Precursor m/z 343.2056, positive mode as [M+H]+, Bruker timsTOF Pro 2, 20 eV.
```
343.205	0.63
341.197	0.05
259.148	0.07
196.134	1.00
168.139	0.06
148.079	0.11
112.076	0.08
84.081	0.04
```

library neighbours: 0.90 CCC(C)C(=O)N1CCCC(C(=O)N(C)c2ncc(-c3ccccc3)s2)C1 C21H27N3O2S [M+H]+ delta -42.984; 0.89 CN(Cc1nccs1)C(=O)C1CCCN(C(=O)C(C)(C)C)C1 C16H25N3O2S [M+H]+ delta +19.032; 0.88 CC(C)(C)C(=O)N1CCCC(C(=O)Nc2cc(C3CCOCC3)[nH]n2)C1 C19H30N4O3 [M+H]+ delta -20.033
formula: C17H30N2O3S
fragments: 259.148 C12H23N2O2S+, 196.134 C11H18NO2+, 168.139 C10H18NO+, 148.079 C6H14NOS+, 112.076 C6H10NO+
smiles: CCC(C)C(=O)N1CCCC(C(=O)N2CCS(=O)C(C)C2C)C1
name: 2,3-dimethyl-4-[1-(2-methylbutanoyl)piperidine-3-carbonyl]-1lambda4-thiomorpholin-1-one
